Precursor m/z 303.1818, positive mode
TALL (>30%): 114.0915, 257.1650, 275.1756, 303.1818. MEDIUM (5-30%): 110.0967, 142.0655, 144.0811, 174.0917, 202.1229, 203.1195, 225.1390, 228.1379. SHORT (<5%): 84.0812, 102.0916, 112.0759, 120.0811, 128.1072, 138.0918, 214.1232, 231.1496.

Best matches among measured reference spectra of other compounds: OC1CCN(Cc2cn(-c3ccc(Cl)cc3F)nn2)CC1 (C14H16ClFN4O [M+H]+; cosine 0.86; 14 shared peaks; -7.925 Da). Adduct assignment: [M+H]+. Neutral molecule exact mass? 302.1743. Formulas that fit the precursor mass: C16H22N4O2 (+0.8 ppm), C9H19FN10O (+5.9 ppm), C16H27FO2S (+9.7 ppm); 17 CHNOPSFCl formulas within 10 ppm. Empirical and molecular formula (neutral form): C16H22N4O2. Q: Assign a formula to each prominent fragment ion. 114.0915 C6H12NO+; 112.0759 C6H10NO+; 102.0916 C5H12NO+; 84.0812 C5H10N+. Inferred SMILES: COCc1cccc(-n2cc(CN3CCC(O)CC3)nn2)c1. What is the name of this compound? 1-({1-[3-(methoxymethyl)phenyl]-1H-1,2,3-triazol-4-yl}methyl)piperidin-4-ol. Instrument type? Bruker timsTOF Pro 2. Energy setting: 20 eV. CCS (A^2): 182.4.
